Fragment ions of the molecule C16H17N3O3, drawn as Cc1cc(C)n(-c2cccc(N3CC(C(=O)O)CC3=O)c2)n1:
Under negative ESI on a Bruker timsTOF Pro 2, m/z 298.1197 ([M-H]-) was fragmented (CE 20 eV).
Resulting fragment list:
{99.0085, 368}; {186.1033, 35}
{254.1302, 999}; {268.1098, 143}
{298.1208, 547}
CCS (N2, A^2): 182.0
